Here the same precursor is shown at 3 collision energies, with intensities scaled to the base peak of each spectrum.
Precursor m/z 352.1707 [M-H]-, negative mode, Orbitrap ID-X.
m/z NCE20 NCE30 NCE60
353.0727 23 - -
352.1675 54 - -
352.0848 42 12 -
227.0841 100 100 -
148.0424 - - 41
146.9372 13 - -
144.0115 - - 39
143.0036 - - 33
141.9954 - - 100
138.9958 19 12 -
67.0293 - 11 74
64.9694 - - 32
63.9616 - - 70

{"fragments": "148.0424 C5H10NO2S-; 144.0115 C5H6NO2S-; 143.0036 C5H5NO2S-; 141.9954 C5H4NO2S-; 64.9694 HO2S-; 63.9616 O2S-", "formula": "C17H27N3O3S", "class": "Organic acids and derivatives > Carboxylic acids and derivatives > Carboxylic acid derivatives", "smiles": "Cn1cc(S(=O)(=O)N2CCCCC2)cc1C(=O)NC1CCCCC1"}
